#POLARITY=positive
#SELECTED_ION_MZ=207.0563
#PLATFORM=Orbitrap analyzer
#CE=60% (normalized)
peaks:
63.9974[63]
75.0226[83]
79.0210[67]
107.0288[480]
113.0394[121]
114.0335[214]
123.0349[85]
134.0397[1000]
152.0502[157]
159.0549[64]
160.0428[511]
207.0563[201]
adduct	[M+H]+
neutral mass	206.0492
formula	C10H7FN2O2
name	1-(3-fluorophenyl)-1H-pyrazole-3-carboxylic acid
smiles	O=C(O)c1ccn(-c2cccc(F)c2)n1
